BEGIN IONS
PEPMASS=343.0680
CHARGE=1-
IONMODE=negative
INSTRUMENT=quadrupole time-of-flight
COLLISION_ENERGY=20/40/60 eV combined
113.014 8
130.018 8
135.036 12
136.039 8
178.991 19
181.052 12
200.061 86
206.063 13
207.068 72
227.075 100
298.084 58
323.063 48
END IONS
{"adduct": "[M-H]-", "neutral_mass": "344.0755", "precursor_ion": "C13H13F2N4O3S-", "fragments": "323.063 C13H12FN4O3S-", "neutral_losses": "FH (hydrogen fluoride) to 323.063", "formula": "C13H14F2N4O3S", "rdbe": "8", "groups": "methoxy; sulfonamide; benzene ring; pyrrolidine; aryl fluoride", "smiles": "n1cn[nH]c1C1CC(OC)CN1S(=O)(=O)c1cccc(F)c1F"}
